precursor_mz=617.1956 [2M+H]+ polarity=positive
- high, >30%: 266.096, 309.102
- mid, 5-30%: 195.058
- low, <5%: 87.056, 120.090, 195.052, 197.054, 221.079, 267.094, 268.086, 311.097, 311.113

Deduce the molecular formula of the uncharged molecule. C13H16N4O3S. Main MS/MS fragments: 309.102 C13H17N4O3S+. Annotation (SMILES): c1(NC(=O)C(C)NC(N)=O)cc2sc(C)nc2cc1OC. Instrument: Bruker timsTOF Pro 2. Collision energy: stepped 20/40/60 eV. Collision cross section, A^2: 225.2.
